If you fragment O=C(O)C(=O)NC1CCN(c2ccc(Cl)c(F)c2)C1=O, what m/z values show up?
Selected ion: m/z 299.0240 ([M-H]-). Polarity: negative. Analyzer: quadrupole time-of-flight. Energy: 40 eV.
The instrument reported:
128.9902:999[C6H3ClF-] 170.0199:859 156.0002:578[C7H4ClFN-] 144.0026:523[C6H4ClFN-] 199.0449:157[C9H9ClFN2-] 70.0303:122[C3H4NO-] 143.9991:116 170.0260:114 199.0421:108
CCS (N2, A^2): 172.3
